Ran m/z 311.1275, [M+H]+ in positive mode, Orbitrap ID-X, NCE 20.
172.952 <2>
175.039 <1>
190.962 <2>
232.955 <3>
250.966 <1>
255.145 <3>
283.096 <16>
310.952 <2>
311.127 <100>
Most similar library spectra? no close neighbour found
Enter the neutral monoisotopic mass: 310.1205
Candidate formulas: C19H18O4 (-0.9 ppm), C11H22N2O6S (+1.2 ppm), C10H20FN4O4P (-1.3 ppm); 25 CHNOPSFCl formulas within 5 ppm
State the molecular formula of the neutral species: C19H18O4
What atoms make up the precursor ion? C19H19O4+
Structural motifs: phenol, benzene ring, furan
Identify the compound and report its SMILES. CCOc1cc(-c2ccc(O)cc2)cc(=O)c2c(C)oc(C)c12
